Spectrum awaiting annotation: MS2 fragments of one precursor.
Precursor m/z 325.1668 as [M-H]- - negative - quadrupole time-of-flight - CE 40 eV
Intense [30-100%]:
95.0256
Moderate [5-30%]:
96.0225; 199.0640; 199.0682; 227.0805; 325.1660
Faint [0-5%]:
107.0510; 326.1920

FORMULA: C18H22N4O2
SMILES: c1(NC(=O)c2ccc(=O)[nH]n2)ccc(CN2CCC(C)CC2)cc1
